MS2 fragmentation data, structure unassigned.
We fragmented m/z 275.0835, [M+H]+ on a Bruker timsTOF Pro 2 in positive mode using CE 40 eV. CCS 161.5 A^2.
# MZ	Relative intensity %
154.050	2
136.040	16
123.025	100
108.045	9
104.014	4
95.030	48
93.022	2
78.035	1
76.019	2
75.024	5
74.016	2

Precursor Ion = C14H12FN2O3+
Fragments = 123.025 C7H4FO+, 95.030 C6H4F+
Formula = C14H11FN2O3
Smiles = COC(=O)c1ccnc(NC(=O)c2ccc(F)cc2)c1
Name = methyl 2-(4-fluorobenzamido)pyridine-4-carboxylate
